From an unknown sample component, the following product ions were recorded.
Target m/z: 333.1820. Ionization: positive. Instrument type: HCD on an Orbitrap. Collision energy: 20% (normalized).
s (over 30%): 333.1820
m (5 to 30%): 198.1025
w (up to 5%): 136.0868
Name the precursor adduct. [M+H]+. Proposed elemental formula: C19H20N6. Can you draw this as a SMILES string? Cc1ccnc(N2CCN(c3ccc(-c4ccccc4)nn3)CC2)n1.
